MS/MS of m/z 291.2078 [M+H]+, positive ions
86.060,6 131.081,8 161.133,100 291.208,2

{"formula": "C17H26N2O2", "groups": "amide, secondary amine, benzene ring, morpholine", "smiles": "CC(NC(=O)C1COCCN1)c1ccc(C(C)(C)C)cc1", "instrument": "Bruker timsTOF Pro 2", "collision_energy": "20 eV", "ccs": "184.9"}
